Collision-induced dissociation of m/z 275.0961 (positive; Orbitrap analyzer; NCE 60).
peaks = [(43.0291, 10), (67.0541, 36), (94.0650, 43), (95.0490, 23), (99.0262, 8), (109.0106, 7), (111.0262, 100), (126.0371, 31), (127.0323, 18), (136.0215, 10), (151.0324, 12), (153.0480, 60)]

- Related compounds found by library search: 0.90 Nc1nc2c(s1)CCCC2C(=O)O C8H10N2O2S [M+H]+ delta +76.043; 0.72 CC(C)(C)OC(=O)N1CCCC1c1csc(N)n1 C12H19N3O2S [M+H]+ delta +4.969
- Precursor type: [M+H]+
- Identify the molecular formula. C13H14N4OS
- Lost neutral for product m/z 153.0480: C6H6N2O
- Suggested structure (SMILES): Nc1nc2c(s1)CC(NC(=O)c1ccncc1)CC2
